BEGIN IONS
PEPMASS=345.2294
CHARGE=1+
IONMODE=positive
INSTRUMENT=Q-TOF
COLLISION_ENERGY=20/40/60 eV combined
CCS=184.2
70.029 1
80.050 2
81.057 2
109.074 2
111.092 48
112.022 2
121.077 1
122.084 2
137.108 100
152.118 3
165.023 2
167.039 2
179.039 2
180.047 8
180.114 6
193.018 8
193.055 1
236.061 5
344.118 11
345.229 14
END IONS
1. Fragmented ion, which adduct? [M+H]+
2. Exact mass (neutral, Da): 344.2212
3. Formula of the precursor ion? C19H29N4O2+
4. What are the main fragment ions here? 180.114 C9H14N3O+; 137.108 C8H13N2+; 111.092 C6H11N2+
5. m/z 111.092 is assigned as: C6H11N2+
6. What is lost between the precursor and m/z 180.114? C10H15NO
7. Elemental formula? C19H28N4O2
8. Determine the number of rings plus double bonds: 8
9. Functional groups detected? urea, benzene ring, pyrazole
10. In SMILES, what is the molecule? Cc1cccc(OC(C)CNC(=O)NC(C)c2c(C)nn(C)c2C)c1
